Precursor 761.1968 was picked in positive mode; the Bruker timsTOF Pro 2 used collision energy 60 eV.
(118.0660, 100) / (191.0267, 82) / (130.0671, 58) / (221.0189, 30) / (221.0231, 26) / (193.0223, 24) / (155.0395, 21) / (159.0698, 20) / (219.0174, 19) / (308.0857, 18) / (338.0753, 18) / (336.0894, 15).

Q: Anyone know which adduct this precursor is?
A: [2M+H]+
Q: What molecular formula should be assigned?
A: C21H17ClN2O3
Q: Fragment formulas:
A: 130.0671 C9H8N+, 118.0660 C8H8N+
Q: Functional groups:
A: amide; benzene ring; aryl chloride
Q: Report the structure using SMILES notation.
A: NC(=O)C1Cc2ccccc2N1C(=O)COc1ccc(Cl)c2ccccc12
